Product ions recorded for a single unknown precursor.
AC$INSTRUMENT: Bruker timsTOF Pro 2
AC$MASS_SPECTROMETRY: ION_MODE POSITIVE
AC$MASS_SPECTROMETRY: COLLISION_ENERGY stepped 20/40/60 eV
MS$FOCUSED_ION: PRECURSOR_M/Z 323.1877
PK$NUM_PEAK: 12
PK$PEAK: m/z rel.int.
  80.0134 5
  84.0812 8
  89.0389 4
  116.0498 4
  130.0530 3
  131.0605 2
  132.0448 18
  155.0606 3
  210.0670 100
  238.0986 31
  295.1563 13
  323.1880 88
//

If [M+H]+ is correct, the neutral compound is 323.1877 - 1.0073 = 322.1804 Da.
Against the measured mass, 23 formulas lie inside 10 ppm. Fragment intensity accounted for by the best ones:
C11H24ClFN8 +2.4 ppm, 81%
C19H22N4O +3.3 ppm, 100%
C9H20F2N10O +4.5 ppm, 85%
C11H26N6O3S +5.3 ppm, 81%
Result: C19H22N4O explains the most MS/MS signal at +3.3 ppm, RDBE 11.
Given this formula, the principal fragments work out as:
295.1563 C17H19N4O+, loss of ethylene (C2H4)
238.0986 C14H12N3O+, loss of piperidine (C5H11N)
210.0670 C12H8N3O+, loss of C7H15N
116.0498 C8H6N+, loss of C11H17N3O
84.0812 C5H10N+, loss of C14H13N3O; tetrahydropyridinium (piperidine type)
Answer: C19H22N4O, N#CC1(c2nc(-c3cccc(CN4CCCCC4)c3)no2)CCC1
